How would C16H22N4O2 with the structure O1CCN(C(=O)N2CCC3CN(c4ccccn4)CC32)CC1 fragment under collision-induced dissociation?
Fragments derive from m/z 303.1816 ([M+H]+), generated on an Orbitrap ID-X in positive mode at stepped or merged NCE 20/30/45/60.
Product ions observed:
- high (> 30 %): 188.1180,216.1131,303.1814
- mid (5–30 %): 70.0284,107.0600,114.0547,145.0757,146.0709,171.0915,174.0661
- low (≤ 5 %): 42.0337,82.0647,94.0648,95.0600,105.0444,110.0597,119.0599,159.0914,160.0865,162.0659
